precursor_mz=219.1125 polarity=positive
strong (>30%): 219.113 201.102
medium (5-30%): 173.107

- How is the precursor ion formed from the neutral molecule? [M+H]+
- Neutral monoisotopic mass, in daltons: 218.1055
- Identify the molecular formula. C12H14N2O2
- Can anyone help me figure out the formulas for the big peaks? 201.102 C12H13N2O+; 173.107 C11H13N2+
- Resolved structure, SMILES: CC(C)(Cc1nc2ccccc2[nH]1)C(=O)O
- What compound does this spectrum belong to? 3-(1H-1,3-benzodiazol-2-yl)-2,2-dimethylpropanoic acid
- Instrument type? Orbitrap ID-X
- CE: NCE 20%
